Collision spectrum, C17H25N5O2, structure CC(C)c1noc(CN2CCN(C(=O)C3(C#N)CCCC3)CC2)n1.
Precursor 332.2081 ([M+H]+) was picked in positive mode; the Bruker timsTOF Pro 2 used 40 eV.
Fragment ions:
# > 30 %
220.1452
# 5–30 %
94.0651 98.0839 165.1028 191.1184
# ≤ 5 %
67.0541 149.1064
Collision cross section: 188.6
